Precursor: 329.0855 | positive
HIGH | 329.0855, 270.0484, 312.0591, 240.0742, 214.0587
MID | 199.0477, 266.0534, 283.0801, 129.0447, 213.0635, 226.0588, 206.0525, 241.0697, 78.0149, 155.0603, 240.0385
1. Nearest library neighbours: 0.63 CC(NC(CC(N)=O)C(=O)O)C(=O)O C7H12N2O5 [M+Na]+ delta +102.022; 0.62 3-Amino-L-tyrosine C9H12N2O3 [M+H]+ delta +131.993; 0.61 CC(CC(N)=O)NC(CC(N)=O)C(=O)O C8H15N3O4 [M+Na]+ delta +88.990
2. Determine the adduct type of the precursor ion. [M+H]+
3. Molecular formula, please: C13H11F3N4O3
4. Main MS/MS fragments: 312.0591 C13H9F3N3O3+; 270.0484 C11H7F3N3O2+; 240.0742 C11H9F3N3+; 214.0587 C9H7F3N3+; 199.0477 C9H6F3N2+
5. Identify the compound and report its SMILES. FC(F)(F)c1nc(NC(CC(N)=O)C(=O)O)c2ccccc2n1
6. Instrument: Orbitrap ID-X
7. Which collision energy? NCE 20/30/60 merged
